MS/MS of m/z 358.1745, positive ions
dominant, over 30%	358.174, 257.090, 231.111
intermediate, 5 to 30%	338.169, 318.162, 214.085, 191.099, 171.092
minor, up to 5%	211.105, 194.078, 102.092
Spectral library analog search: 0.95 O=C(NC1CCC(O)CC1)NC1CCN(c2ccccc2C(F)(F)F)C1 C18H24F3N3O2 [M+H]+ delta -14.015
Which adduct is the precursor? [M+H]+
Uncharged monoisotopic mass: 357.1664
Formulas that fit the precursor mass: C18H26F2NO2P (+0.8 ppm), C17H22F3N3O2 (+2.3 ppm), C15H33ClNO2PS (+3.9 ppm), C11H25ClFN7O3 (-5.4 ppm), C20H19N7 (-8.3 ppm); 54 CHNOPSFCl formulas within 10 ppm
Give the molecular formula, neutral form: C17H22F3N3O2
Note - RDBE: 7
Which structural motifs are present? aniline nitrogen, urea, benzene ring, pyrrolidine, trifluoromethyl
Structure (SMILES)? O=C(NC1CCOCC1)NC1CCN(c2ccccc2C(F)(F)F)C1
Identified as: 1-(oxan-4-yl)-3-{1-[2-(trifluoromethyl)phenyl]pyrrolidin-3-yl}urea
MS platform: Bruker timsTOF Pro 2
Energy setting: 20 eV
CCS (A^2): 179.8
